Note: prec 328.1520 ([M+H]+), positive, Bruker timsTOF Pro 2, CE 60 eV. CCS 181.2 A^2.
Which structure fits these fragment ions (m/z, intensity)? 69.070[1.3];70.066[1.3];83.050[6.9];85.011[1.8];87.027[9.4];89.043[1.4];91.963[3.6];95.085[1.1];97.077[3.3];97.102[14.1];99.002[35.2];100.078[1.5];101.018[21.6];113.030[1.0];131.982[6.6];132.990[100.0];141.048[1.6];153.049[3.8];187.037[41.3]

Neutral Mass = 327.1439
Precursor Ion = C15H26N3OS2+
Fragments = 187.037 C7H11N2S2+; 132.990 C3H5N2S2+; 101.018 C3H5N2S+; 99.002 C3H3N2S+; 97.102 C7H13+
Formula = C15H25N3OS2
Rdbe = 5
Groups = amide; thioether
Smiles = Cc1nnc(SC(C(=O)NC2CCCCCC2)C(C)C)s1
Name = N-cycloheptyl-3-methyl-2-[(5-methyl-1,3,4-thiadiazol-2-yl)sulfanyl]butanamide
